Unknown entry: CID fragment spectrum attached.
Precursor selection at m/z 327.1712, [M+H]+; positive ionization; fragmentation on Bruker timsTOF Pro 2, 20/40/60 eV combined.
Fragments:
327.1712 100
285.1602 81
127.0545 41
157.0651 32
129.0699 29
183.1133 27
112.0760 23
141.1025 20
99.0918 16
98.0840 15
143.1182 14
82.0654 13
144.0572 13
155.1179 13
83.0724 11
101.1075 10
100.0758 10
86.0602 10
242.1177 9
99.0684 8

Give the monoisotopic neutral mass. 326.1630
Identify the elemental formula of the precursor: C19H23N2O3+
List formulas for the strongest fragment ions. 285.1602 C17H21N2O2+; 183.1133 C9H15N2O2+; 157.0651 C11H9O+; 129.0699 C10H9+; 127.0545 C10H7+
Determine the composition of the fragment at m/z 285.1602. C17H21N2O2+
Which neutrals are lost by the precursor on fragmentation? C2H2O (ketene) to 285.1602
What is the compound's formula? C19H22N2O3
Determine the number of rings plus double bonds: 10
Structural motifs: amide, benzene ring
Identify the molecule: 1-(4-acetyl-1,4-diazepan-1-yl)-2-(naphthalen-2-yloxy)ethan-1-one
Structure, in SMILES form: CC(=O)N1CCCN(C(=O)COc2ccc3ccccc3c2)CC1
